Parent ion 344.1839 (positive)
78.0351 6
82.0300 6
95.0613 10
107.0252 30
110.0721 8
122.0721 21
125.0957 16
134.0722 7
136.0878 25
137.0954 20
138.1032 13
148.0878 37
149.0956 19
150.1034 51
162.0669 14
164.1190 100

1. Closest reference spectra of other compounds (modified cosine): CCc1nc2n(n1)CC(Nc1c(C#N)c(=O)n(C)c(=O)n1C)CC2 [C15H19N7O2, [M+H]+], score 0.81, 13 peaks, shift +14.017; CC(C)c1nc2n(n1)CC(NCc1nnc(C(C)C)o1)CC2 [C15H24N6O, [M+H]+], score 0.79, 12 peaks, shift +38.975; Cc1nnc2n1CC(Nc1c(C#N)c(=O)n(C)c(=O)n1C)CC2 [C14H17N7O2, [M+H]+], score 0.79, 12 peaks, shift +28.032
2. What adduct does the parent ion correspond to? [M+H]+
3. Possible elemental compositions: C16H21N7O2 (+2.8 ppm), C15H25N3O6 (+6.7 ppm), C10H26ClN7O4 (+9.2 ppm); 41 CHNOPSFCl formulas within 10 ppm
4. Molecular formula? C16H21N7O2
5. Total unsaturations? 10
6. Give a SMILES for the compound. CC(C)c1nnc2n1CC(Nc1c(C#N)c(=O)n(C)c(=O)n1C)CC2
7. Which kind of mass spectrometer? Bruker timsTOF Pro 2
8. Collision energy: 60 eV
9. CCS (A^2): 182.9
